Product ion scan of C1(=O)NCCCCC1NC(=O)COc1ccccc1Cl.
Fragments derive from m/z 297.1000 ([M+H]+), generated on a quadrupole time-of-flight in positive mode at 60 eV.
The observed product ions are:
strong (>30%): 84.081 [C5H10N+] 111.000 [C6H4Cl+]
medium (5-30%): 75.023 [C6H3+] 77.039 [C6H5+] 113.016 [C6H6Cl+]
weak (<5%): 70.065 [C4H8N+] 74.016 [C6H2+] 82.065 [C5H8N+] 139.005
Ion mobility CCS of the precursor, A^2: 166.4
